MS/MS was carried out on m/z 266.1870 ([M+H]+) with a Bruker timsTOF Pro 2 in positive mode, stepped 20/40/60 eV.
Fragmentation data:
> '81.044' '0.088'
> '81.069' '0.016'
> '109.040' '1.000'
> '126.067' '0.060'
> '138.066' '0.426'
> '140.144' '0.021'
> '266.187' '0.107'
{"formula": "C14H23N3O2", "smiles": "C(NC(=O)c1c[nH]c(C)n1)C1CCOC1C(C)(C)C"}
